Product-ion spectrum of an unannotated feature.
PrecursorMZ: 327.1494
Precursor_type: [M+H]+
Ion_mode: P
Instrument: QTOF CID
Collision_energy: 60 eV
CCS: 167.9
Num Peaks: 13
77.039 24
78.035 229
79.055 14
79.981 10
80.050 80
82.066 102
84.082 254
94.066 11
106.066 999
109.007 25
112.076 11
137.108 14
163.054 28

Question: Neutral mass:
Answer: 326.1413
Question: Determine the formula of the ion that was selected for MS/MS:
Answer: C14H23N4O3S+
Question: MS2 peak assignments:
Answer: 106.066 C7H8N+, 84.082 C5H10N+, 82.066 C5H8N+, 80.050 C5H6N+, 78.035 C5H4N+
Question: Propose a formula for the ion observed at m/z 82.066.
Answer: C5H8N+
Question: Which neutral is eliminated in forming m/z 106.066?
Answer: C7H15N3O3S
Question: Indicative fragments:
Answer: 84.082 = tetrahydropyridinium (piperidine type)
Question: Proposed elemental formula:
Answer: C14H22N4O3S
Question: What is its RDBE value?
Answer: 6
Question: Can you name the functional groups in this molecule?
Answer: amide; sulfonamide; pyridine; piperidine
Question: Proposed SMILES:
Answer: C1(C(=O)N(C)C(C)c2ccccn2)CCN(S(N)(=O)=O)CC1
Question: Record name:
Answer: N-methyl-N-[1-(pyridin-2-yl)ethyl]-1-sulfamoylpiperidine-4-carboxamide
